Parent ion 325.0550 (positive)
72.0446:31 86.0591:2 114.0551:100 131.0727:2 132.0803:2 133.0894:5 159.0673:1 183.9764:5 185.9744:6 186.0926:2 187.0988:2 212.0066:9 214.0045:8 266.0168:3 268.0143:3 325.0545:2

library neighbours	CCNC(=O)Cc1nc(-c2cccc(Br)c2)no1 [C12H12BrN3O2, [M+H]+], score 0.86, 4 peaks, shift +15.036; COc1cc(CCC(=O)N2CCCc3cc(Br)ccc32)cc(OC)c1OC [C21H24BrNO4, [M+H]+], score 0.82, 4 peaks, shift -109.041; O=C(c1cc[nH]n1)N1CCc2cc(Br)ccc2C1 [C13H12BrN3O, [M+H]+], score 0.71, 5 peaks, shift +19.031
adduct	[M+H]+
formula	C14H17BrN2O2
fragments	212.0066 C9H11BrN+; 114.0551 C5H8NO2+; 72.0446 C3H6NO+
smiles	CC(=O)NCCC(=O)N1CCCc2cc(Br)ccc21
instrument	Bruker timsTOF Pro 2
collision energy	stepped 20/40/60 eV
ccs	166.9
